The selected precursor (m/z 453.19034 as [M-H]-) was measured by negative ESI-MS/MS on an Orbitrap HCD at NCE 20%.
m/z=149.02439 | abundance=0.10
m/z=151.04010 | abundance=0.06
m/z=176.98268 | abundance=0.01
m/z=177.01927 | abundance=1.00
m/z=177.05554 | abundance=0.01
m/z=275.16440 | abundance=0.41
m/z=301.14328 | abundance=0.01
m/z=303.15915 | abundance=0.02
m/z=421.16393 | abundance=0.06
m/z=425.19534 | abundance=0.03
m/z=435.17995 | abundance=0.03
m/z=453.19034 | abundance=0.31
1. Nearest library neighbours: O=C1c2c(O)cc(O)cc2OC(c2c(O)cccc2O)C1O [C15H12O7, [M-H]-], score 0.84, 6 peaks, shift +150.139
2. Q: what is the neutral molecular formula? C26H30O7
3. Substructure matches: ketone, phenol, alcohol, methoxy, benzene ring, prenyl
4. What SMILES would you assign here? C=C(C)C(CC=C(C)C)Cc1c(O)cc(OC)c2c1OC(c1ccc(O)cc1O)C(O)C2=O
5. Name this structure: Kushenol I
